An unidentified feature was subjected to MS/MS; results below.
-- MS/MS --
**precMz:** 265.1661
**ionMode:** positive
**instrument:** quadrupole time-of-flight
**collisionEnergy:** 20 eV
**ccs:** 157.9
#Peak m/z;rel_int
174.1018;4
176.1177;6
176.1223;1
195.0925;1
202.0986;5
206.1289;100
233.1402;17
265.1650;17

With [M+H]+ as the ion type, we get M = 265.1661 - 1.0073 = 264.1588.
7 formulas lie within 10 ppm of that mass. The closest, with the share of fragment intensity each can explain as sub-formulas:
C13H20N4O2 +0.7 ppm, 94%
C10H21FN4O3 -3.6 ppm, 88%
C11H25N2O3P -5.5 ppm, 94%
Parsimony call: C13H20N4O2 (+0.7 ppm, RDBE 6) beats C11H25N2O3P, which covers the fragments equally but needs more heteroatom kinds.
Annotated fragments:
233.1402 C12H17N4O+, loss of methanol (CH4O)
206.1289 C11H16N3O+, loss of C2H5NO
202.0986 C11H12N3O+, loss of C2H9NO
176.1177 C10H14N3+, loss of C3H7NO2
174.1018 C10H12N3+, loss of C3H9NO2
Candidate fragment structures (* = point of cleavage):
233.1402 *CC1(C(=O)NC)CCCN1Cc1ncccn1
206.1289 *C1(COC)CCCN1Cc1ncccn1
202.0986 *CC1(C(*)=O)CCCN1Cc1ncccn1
176.1177 *CC1(*)CCCN1Cc1ncccn1
ID: CNC(=O)C1(COC)CCCN1Cc1ncccn1  FORMULA: C13H20N4O2
